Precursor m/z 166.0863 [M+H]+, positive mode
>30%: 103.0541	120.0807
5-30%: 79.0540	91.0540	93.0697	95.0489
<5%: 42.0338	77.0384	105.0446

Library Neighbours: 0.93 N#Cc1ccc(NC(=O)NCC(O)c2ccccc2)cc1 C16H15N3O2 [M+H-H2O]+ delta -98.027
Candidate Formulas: C9H11NO2 (+0.3 ppm)
Formula: C9H11NO2
Diagnostic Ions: 120.0807 = phenylalanine immonium, 91.0540 = benzyl/tropylium, 77.0384 = phenyl
Name: phenylalanine
Smiles: NC(Cc1ccccc1)C(=O)O
Reported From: Caenorhabditis elegans, Escherichia coli, Atractylodes lancea and others
Instrument: Orbitrap ID-X
Collision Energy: NCE 60
